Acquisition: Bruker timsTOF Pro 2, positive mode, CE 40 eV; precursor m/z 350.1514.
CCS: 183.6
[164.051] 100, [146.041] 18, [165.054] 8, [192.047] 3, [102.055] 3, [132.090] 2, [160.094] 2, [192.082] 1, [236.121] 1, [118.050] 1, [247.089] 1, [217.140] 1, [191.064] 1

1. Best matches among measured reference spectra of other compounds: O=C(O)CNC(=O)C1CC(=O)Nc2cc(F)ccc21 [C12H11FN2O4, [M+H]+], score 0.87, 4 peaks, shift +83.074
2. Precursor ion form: [M+H]+
3. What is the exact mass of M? 349.1438
4. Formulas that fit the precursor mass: C17H20FN3O4 (+1.0 ppm), C12H21ClFN7O2 (+3.4 ppm), C16H25ClFNO4 (-4.3 ppm), C20H22ClF2N (+9.3 ppm); 60 CHNOPSFCl formulas within 10 ppm
5. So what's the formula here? C17H20FN3O4
6. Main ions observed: 192.047 C10H7FNO2+, 164.051 C9H7FNO+, 146.041 C9H5FN+
7. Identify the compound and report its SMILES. C1C(=O)Nc2cc(F)ccc2C1C(=O)N1CC(OC(=O)NC(C)C)C1
